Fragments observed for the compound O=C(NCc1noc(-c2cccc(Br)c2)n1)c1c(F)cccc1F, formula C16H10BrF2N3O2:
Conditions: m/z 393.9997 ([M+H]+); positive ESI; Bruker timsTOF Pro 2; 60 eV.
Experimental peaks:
113.0201	28	C6H3F2+
141.0151	100	C7H3F2O+
154.9498	8
Ion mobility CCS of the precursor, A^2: 178.2
